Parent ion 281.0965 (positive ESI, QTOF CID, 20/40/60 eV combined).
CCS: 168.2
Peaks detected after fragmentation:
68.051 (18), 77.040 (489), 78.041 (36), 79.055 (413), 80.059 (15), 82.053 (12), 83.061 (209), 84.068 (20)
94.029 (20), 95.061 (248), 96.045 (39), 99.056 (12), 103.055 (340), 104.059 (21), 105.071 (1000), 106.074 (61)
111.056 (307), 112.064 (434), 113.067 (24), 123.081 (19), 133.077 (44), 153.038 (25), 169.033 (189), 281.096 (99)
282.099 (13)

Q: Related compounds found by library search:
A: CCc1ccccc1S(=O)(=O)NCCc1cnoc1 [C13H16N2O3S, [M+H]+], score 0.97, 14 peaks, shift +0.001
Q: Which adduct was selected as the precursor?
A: [M+H]+
Q: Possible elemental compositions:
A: C10H15ClF2N4O (-3.6 ppm), C13H16N2O3S (+3.8 ppm), C14H17O4P (+9.9 ppm); 35 CHNOPSFCl formulas within 10 ppm
Q: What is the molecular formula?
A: C13H16N2O3S
Q: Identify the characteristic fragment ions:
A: 77.040 = phenyl
Q: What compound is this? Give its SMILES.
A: CCc1cccc(S(=O)(=O)NCCc2cnoc2)c1
